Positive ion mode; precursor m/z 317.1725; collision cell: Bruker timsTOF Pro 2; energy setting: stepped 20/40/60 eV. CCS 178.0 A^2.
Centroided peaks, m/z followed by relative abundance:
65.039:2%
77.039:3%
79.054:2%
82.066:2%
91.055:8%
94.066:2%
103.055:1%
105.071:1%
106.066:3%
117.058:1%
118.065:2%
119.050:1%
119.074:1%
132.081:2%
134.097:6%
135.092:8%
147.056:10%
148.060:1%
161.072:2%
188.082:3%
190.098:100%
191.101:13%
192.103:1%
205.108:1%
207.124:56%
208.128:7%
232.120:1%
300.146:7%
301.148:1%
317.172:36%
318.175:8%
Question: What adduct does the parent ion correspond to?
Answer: [M+H]+
Question: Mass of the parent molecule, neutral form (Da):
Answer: 316.1648
Question: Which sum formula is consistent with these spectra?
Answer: C15H20N6O2
Question: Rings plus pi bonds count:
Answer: 9
Question: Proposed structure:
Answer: n1oc(C2CC2)nc1CN1CCCC(c2cc(C(N)=O)[nH]n2)C1
